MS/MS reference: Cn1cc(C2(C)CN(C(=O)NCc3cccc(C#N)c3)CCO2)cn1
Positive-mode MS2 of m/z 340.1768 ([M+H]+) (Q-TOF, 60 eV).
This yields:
tall, 30-100%: m/z 137.095 / 95.061 / 136.087 / 109.076 / 116.050 / 80.050 / 94.066 / 105.045
